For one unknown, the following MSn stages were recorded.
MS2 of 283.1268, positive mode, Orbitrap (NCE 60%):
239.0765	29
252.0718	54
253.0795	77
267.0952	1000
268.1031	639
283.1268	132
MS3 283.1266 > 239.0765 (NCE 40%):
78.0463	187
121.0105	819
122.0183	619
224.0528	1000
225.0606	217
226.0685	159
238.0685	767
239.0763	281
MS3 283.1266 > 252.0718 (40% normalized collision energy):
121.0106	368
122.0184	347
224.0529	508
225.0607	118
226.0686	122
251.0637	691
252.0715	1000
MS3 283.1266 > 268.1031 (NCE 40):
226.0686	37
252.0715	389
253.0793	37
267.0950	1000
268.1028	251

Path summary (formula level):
C17H19N2S+ -(C2H6N)-> C15H13NS+
C17H19N2S+ -(C2H7)-> C15H12N2S+
C17H19N2S+ -(CH3)-> C16H16N2S+
1. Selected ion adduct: [M]+
2. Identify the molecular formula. C17H19N2S+
3. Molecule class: Benzothiazoles
4. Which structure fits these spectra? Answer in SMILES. Cc1ccc2c(c1)sc(-c1ccc(N(C)C)cc1)[n+]2C
